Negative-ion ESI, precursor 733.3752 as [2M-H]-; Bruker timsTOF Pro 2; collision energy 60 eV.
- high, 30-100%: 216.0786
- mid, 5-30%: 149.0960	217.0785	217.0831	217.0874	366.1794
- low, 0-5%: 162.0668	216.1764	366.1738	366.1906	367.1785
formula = C21H25N3O3
smiles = Cc1ccc(C(C)C)c(OC(C)C(=O)N2CC(=O)Nc3c(C)ccnc32)c1
